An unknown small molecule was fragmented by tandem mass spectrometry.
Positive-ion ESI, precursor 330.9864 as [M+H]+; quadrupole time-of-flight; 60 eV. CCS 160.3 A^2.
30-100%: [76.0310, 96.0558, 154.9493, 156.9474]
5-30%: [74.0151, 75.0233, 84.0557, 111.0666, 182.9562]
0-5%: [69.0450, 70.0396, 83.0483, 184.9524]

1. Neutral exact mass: 329.9786
2. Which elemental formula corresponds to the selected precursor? C10H12BrN4O2S+
3. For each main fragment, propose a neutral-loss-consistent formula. 154.9493 C6H4Br+, 96.0558 C4H6N3+, 84.0557 C3H6N3+, 76.0310 C6H4+, 75.0233 C6H3+
4. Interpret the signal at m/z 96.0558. C4H6N3+
5. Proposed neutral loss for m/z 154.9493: C4H8N4O2S
6. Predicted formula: C10H11BrN4O2S
7. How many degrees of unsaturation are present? 7
8. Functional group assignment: sulfonamide; benzene ring; aryl bromide
9. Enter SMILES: Cn1ncnc1CNS(=O)(=O)c1ccccc1Br
